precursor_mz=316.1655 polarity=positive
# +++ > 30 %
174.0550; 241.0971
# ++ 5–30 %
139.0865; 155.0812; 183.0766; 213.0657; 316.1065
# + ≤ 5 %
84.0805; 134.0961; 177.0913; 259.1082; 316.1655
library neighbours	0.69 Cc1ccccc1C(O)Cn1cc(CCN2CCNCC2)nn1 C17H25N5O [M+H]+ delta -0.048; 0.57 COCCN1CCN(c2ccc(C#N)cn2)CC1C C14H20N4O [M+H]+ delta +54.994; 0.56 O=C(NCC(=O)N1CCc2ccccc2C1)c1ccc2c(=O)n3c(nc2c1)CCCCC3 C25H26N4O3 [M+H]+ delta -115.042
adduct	[M+H]+
neutral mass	315.1583
candidate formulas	C17H21N3O3 (-0.2 ppm), C9H23ClFN7O2 (-1.1 ppm), C14H25ClF3NO (+1.7 ppm), C11H27Cl2N5O (-3.3 ppm), C10H18FN9O2 (+4.7 ppm); 16 CHNOPSFCl formulas within 5 ppm
formula	C17H21N3O3
precursor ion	C17H22N3O3+
smiles	CCOc1ccc(Nc2ncccc2C(=O)NCC(C)O)cc1
instrument	Orbitrap ID-X
collision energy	NCE 30
